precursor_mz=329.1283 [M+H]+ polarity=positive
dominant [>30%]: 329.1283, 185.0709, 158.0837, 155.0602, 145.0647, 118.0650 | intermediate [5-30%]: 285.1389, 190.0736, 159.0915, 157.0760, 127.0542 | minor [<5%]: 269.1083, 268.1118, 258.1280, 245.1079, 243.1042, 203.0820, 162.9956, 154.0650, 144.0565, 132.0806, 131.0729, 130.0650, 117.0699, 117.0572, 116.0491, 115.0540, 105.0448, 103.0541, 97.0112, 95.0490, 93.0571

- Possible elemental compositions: C21H16N2O2 (-0.5 ppm), C15H27Cl2FS (+4.8 ppm), C10H18F2N4O6 (+4.8 ppm); 32 CHNOPSFCl formulas within 5 ppm
- Molecular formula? C21H16N2O2
- RDBE: 15
- Enter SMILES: Cc1c(C(=O)Oc2cccc3ccccc23)cnn1-c1ccccc1
- Which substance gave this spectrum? 1-naphthyl 5-methyl-1-phenyl-1H-pyrazole-4-carboxylate
- Instrument: Orbitrap ID-X
- CE: 45% (normalized)
